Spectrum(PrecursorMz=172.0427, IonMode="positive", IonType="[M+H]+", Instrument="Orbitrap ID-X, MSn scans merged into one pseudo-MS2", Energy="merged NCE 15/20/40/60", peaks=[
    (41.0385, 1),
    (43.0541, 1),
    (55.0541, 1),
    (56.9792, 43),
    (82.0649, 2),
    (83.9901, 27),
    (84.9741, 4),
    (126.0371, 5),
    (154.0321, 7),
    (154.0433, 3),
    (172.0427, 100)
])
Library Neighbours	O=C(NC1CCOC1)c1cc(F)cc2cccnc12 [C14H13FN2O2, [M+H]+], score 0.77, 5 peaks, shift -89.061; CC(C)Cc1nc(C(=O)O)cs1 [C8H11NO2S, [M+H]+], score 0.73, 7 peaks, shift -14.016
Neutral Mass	171.0354
Formula	C7H9NO2S
Smiles	CC(C)c1nc(C(=O)O)cs1
